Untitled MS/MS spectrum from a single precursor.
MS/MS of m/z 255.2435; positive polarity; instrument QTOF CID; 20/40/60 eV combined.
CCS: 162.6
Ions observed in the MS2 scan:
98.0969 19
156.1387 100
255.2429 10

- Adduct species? [M+H]+
- Name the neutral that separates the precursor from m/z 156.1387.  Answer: C6H13N
- Proposed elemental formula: C15H30N2O
- Functional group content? alcohol, secondary amine, tertiary amine, piperidine
- Which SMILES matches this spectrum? C1CCC(CNCC2CCN(CC(C)O)CC2)C1
